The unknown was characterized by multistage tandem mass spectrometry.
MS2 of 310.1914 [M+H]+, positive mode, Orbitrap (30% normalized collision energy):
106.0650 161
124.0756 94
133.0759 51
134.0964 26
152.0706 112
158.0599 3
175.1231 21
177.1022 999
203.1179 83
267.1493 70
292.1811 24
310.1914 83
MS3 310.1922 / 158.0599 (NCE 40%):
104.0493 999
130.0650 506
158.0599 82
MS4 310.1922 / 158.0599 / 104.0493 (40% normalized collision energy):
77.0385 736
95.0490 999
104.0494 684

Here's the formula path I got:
C19H24N3O+, minus C9H16N2 gives C10H8NO+, minus C3H2O gives C7H6N+
Empirical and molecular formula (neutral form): C19H23N3O. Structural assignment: CCc1cccnc1C(=O)N1CCN(c2cccc(C)c2)CC1.
